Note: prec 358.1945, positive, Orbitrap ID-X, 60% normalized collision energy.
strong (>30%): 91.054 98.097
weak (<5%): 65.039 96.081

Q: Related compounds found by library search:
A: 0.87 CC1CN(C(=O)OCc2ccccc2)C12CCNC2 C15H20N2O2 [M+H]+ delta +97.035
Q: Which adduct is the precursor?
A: [M+H]+
Q: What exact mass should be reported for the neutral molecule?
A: 357.1875
Q: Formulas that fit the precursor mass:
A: C12H23N9O4 (-0.2 ppm), C10H25F2N9OS (+0.4 ppm), C20H27N3OS (-0.7 ppm); 21 CHNOPSFCl formulas within 5 ppm
Q: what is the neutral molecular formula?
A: C20H27N3OS
Q: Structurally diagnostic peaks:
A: 91.054 = benzyl/tropylium
Q: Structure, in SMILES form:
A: Cc1cc(C)n(CC2CCN(C(=O)CSCc3ccccc3)CC2)n1
